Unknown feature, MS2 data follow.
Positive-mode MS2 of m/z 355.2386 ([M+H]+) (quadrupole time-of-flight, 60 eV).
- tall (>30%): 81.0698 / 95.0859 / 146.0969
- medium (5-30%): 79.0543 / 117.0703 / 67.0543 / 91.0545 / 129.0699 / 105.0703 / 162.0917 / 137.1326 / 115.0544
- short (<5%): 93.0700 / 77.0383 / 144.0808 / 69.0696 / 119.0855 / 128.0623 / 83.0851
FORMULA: C22H30N2O2
SMILES: NC(=O)C1(c2ccccc2)CCN(C(=O)C2CCCC3CCCCC32)C1
